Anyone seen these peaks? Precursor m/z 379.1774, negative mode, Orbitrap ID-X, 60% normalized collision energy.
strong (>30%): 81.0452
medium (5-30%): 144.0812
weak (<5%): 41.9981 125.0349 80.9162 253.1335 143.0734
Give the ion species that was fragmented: [M-H]-
Which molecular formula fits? C21H24N4O3
Which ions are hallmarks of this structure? 41.9981 = cyanate
Inferred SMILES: Cc1cc(C)c2cc(C(=O)N3CCC(n4ncc(C(=O)O)c4C)CC3)[nH]c2c1
